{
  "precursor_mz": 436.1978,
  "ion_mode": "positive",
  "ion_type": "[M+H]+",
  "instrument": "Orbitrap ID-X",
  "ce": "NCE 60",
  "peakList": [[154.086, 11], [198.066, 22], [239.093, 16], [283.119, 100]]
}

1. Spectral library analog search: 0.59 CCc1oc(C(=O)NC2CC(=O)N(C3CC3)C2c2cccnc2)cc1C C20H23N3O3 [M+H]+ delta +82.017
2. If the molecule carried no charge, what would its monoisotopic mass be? 435.1907
3. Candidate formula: C23H25N5O4
4. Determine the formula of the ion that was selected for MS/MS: C23H26N5O4+
5. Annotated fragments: 283.119 C15H15N4O2+, 239.093 C13H11N4O+, 198.066 C11H8N3O+
6. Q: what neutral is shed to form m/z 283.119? C8H11NO2
7. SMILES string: COc1cc(NC(=O)Nc2cccc(-c3ccc(N4CCOCC4)nn3)c2)cc(OC)c1
8. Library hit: 3-(3,5-DIMETHOXYPHENYL)-1-{3-[6-(MORPHOLIN-4-YL)PYRIDAZIN-3-YL]PHENYL}UREA
